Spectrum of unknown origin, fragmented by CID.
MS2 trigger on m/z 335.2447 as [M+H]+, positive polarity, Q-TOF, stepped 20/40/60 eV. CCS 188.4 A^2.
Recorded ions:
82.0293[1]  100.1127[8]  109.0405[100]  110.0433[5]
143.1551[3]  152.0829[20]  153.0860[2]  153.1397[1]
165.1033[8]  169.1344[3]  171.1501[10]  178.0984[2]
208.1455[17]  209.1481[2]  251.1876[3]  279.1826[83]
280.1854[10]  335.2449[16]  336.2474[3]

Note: [M+H]+ assumed; M = 335.2447 - 1.0073 = 334.2374 Da.
Considering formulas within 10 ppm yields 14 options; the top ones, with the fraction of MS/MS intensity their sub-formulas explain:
C18H30N4O2 +1.6 ppm, 92%
C18H38OS2 +3.0 ppm, 30%
C13H31ClN8 +4.2 ppm, 79%
C17H34O6 +5.6 ppm, 30%
C11H27FN10O +6.3 ppm, 40%
The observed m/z 171.1501 matches C9H19N2O+, which is contained in C18H30N4O2 and absent from C13H31ClN8.
In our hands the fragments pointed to C18H30N4O2: +1.6 ppm, RDBE 6.
Candidate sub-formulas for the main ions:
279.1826 C14H23N4O2+, loss of butene (C4H8)
208.1455 C11H18N3O+, loss of C7H13NO
171.1501 C9H19N2O+, loss of C9H12N2O
152.0829 C7H10N3O+, loss of C11H21NO
109.0405 C5H5N2O+, loss of C13H26N2O
Here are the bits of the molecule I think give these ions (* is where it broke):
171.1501 *N1CCN(CC(C)C)C(=O)C1C
109.0405 *C(=O)c1cn(*)nc1C
Compound: Cc1nn(C(C)(C)C)cc1C(=O)N1CCN(CC(C)C)C(=O)C1C; Formula: C18H30N4O2
